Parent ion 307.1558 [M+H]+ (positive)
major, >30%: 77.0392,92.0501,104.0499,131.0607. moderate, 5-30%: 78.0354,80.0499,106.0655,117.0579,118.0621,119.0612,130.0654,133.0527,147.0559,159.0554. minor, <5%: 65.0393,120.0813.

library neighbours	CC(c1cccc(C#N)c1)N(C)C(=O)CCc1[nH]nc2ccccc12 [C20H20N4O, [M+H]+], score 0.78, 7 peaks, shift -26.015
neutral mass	306.1481
candidate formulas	C18H18N4O (+1.5 ppm), C10H22N6O3S (+3.6 ppm), C13H18F4N4 (+5.8 ppm), C17H22O5 (+5.9 ppm), C12H23ClN4O3 (+8.7 ppm); 28 CHNOPSFCl formulas within 10 ppm
formula	C18H18N4O
diagnostic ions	77.0392 = phenyl
rdbe	12
smiles	O=C(Cn1cnc2ccccc21)N(Cc1ccccn1)C1CC1
instrument	Bruker timsTOF Pro 2
collision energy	60 eV
ccs	173.8
